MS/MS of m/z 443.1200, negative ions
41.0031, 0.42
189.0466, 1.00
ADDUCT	[M-H]-
NEUTRAL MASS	444.1268
FORMULA	C21H21FN4O4S
PRECURSOR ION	C21H20FN4O4S-
SMILES	CN(C)S(=O)(=O)c1ccc(C(=O)NCCOc2ccc(-c3ccc(F)cc3)nn2)cc1
INSTRUMENT	Orbitrap ID-X, MSn scans merged into one pseudo-MS2
COLLISION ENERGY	stepped or merged NCE 15/20/40/60
